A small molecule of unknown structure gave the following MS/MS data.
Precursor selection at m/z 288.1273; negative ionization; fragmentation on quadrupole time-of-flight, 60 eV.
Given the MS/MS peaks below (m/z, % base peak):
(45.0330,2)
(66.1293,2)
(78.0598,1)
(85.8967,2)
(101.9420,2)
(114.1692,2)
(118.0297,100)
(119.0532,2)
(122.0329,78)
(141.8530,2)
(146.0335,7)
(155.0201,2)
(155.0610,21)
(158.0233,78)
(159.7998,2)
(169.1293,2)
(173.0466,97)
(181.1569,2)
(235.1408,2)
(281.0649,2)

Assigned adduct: [M-H]-. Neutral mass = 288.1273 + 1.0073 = 289.1346 Da.
Formula: C14H16FN5O, +2.4 ppm, RDBE 9 (one of 21 candidates at 10 ppm).
Observed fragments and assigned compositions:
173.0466 C8H5N4O-, loss of C6H10FN
158.0233 C7H2N4O-, loss of C7H13FN
118.0297 C7H4NO-, loss of C7H11FN4
Pieces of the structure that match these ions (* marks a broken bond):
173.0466 *C(=O)Nc1ccc2nc(C)nn2c1
158.0233 *C(=O)Nc1ccc2nc(*)nn2c1
Structure: Cc1nc2ccc(NC(=O)N3CC(F)(C4CC4)C3)cn2n1 (C14H16FN5O).
